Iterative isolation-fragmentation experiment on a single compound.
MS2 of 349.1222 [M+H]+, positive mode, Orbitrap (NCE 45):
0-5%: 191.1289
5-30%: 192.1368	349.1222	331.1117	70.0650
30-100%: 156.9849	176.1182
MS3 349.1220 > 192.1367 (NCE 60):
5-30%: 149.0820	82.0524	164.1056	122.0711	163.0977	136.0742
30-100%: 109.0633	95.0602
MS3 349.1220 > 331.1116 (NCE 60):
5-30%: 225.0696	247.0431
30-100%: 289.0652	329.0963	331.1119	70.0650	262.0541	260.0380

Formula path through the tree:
C17H19ClFN4O+ -(C7H3ClFO)-> C10H16N4+
C17H19ClFN4O+ -(H2O)-> C17H17ClFN4+
What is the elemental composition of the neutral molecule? C17H18ClFN4O
Annotation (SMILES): Cc1cc(CNC(=O)c2ccc(F)cc2Cl)nc(N2CCCC2)n1
